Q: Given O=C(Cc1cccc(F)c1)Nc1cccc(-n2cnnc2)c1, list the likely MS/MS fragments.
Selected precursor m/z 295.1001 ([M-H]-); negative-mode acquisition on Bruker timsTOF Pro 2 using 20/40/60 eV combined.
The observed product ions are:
[109.0458,100] <C7H6F->
[295.1003,66] <C16H12FN4O->
[158.0363,12]
[89.0399,8] <C7H5->
[159.0674,7] <C8H7N4->
[135.0252,5] <C8H4FO->
[132.0567,3]
[185.0464,2] <C9H5N4O->
CCS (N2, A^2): 172.9
